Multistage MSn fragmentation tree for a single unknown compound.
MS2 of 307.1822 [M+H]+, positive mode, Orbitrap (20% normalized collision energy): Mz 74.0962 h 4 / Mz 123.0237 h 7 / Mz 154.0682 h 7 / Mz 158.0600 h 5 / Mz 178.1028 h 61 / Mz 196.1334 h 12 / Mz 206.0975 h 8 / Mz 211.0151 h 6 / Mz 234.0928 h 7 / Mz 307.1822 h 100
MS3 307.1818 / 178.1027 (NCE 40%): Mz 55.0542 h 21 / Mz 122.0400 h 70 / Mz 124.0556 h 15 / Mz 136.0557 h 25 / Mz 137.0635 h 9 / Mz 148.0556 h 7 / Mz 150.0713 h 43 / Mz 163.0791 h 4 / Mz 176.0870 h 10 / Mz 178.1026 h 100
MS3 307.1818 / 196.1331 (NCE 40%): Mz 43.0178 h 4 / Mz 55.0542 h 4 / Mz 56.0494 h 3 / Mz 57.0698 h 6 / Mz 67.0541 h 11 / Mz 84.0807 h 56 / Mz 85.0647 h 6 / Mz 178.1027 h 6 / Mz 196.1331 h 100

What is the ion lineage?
C17H24FN2O2+, minus C6H11NO2 gives C11H13FN+
C17H24FN2O2+, minus C6H6FN gives C11H18NO2+
1. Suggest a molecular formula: C17H23FN2O2
2. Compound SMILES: Fc1ccccc1N1CCCC(NC(=O)C2CCOCC2)C1
